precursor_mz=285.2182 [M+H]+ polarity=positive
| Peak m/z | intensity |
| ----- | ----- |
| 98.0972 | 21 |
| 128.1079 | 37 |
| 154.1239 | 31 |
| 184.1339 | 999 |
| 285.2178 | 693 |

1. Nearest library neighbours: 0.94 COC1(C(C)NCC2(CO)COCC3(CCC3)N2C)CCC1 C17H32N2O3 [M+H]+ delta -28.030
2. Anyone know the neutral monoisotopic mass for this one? 284.2100
3. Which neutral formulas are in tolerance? C15H28N2O3 (+3.3 ppm), C15H28F4 (-6.3 ppm), C10H26F2N6O (-9.5 ppm); 5 CHNOPSFCl formulas within 10 ppm
4. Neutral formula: C15H28N2O3
5. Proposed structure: CN1C2(CCC2)COCC1(CO)CNCC1(O)CCC1
6. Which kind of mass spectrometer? Bruker timsTOF Pro 2
7. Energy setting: 20 eV
8. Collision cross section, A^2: 165.8
